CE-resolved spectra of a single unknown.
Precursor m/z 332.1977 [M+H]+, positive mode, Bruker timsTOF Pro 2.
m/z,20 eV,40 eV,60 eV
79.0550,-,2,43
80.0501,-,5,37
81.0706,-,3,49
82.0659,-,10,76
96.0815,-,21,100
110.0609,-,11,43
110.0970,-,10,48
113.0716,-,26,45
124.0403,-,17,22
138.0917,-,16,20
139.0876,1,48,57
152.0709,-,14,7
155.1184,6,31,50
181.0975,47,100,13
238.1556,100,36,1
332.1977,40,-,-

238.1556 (C12H20N3O2+) rules the low-energy spectrum, and 96.0815 (C6H10N+) rules the high-energy one.
Question: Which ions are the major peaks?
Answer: 238.1556 C12H20N3O2+, 181.0975 C9H13N2O2+, 155.1184 C8H15N2O+, 152.0709 C8H10NO2+, 139.0876 C7H11N2O+, 138.0917 C8H12NO+, 124.0403 C6H6NO2+, 113.0716 C5H9N2O+
Question: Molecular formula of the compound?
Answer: C18H25N3O3
Question: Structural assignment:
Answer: CC(CNC(=O)N1CCC2(CC1)CNC(=O)C2)Oc1ccccc1
